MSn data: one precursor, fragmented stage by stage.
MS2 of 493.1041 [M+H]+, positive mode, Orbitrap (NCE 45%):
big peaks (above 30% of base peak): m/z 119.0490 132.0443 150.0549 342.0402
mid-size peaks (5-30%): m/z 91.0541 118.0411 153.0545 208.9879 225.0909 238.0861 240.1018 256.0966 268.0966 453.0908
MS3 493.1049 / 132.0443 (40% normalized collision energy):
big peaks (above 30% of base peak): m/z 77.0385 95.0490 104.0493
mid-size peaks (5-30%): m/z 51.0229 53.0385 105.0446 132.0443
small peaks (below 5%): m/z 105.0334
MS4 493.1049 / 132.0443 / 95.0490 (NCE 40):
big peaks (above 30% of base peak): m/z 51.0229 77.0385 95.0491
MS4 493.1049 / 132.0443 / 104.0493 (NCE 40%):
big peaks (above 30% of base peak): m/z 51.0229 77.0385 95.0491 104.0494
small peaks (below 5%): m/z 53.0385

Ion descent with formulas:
C23H20F3N2O5S+, minus C15H14F3NO4S gives C8H6NO+, minus CO gives C7H6N+
What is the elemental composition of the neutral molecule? C23H19F3N2O5S. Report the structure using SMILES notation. O=C(Nc1ccc2c(c1)OCCO2)c1ccc(CNS(=O)(=O)c2cccc(C(F)(F)F)c2)cc1.
